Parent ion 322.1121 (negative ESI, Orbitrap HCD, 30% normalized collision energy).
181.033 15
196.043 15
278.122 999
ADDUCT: [M-H]-
NEUTRAL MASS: 323.1191
CANDIDATE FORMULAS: C16H21NO4S (+0.8 ppm), C19H18ClN3 (+1.4 ppm), C13H22FNO5S (-2.8 ppm), C17H14FN5O (+3.5 ppm), C18H23Cl2N (-4.3 ppm); 23 CHNOPSFCl formulas within 5 ppm
FORMULA: C16H21NO4S
SMILES: O=C(O)CC1CCCCN1S(=O)(=O)c1ccc2c(c1)CCC2
